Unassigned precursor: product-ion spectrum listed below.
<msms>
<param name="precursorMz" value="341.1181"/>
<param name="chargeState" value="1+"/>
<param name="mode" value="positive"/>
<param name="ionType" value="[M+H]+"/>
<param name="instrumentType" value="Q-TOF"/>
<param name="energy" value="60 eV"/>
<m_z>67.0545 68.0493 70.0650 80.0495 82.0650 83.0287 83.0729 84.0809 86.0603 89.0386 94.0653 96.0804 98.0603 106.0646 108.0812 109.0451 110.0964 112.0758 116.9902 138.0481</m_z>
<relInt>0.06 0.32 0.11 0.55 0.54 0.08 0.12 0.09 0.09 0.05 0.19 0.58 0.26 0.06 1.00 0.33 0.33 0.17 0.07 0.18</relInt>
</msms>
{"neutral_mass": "340.1102", "formula": "C15H18ClFN4O2", "name": "1-[2-(2-chloro-4-fluorophenoxy)ethyl]-3-[(1H-1,2,3-triazol-1-yl)methyl]pyrrolidin-3-ol", "smiles": "OC1(Cn2ccnn2)CCN(CCOc2ccc(F)cc2Cl)C1"}
